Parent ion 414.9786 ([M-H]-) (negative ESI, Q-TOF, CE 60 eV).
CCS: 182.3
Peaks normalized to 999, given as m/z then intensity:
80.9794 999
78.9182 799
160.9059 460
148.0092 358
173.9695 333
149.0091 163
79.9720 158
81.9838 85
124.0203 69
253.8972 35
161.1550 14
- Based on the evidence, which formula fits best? C15H17BrN2O3S2
- Structure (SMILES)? CCc1ccccc1NC(=O)CN(C)S(=O)(=O)c1ccc(Br)s1
